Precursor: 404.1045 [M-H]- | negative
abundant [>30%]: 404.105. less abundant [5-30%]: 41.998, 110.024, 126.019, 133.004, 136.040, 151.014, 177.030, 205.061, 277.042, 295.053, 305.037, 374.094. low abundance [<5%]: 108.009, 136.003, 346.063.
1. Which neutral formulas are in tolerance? C15H13F2N9O3 (+2.1 ppm), C19H17F2N3O5 (-4.6 ppm), C9H21ClF5N7OS (-4.7 ppm); 85 CHNOPSFCl formulas within 5 ppm
2. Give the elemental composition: C19H17F2N3O5
3. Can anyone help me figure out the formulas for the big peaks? 205.061 C10H9N2O3-; 177.030 C8H5N2O3-; 136.040 C7H6NO2-
4. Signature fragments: 41.998 = cyanate
5. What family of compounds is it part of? Organoheterocyclic compounds > Pyridines and derivatives > Pyridinecarboxylic acids and derivatives
6. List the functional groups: amide; lactam; benzene ring; pyridine; aryl fluoride
7. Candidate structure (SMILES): CC1COC2Cn3cc(C(=O)NCc4ccc(F)cc4F)c(=O)c(O)c3C(=O)N12
8. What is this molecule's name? Cabotegravir
9. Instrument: Orbitrap ID-X, MSn scans merged into one pseudo-MS2
10. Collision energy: stepped or merged NCE 20/40/45/60
